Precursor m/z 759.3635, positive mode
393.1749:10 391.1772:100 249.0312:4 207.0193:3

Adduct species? [2M+Na]+. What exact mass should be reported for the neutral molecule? 368.1882. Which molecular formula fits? C17H28N4O3S. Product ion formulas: 391.1772 C17H28N4NaO3S+. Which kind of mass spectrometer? Bruker timsTOF Pro 2. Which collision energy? stepped 20/40/60 eV. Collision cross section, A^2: 289.6.
